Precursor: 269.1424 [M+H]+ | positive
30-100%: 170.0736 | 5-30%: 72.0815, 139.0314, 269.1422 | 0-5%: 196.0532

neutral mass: 268.1342
candidate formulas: C11H22ClFN2O2 (-1.0 ppm), C12H20N4OS (-2.5 ppm), C14H21ClN2O (+3.3 ppm), C9H21FN4O2S (-6.7 ppm), C17H17FN2 (-9.1 ppm); 17 CHNOPSFCl formulas within 10 ppm
formula: C14H21ClN2O
rdbe: 5
smiles: CN(CCc1ccc(Cl)cc1)C(=O)C(N)C(C)C
instrument: Bruker timsTOF Pro 2
collision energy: 20 eV
